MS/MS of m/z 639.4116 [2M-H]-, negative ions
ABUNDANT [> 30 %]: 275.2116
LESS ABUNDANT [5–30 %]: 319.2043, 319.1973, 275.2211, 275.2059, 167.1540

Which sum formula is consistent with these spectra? C18H28N2O3. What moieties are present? carboxylic acid; amide; tertiary amine. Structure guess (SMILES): O=C(O)C1(C(=O)N2CCCN(C3CCCC3)CC2)CC=CCC1. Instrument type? Bruker timsTOF Pro 2. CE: 40 eV. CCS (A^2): 251.6.
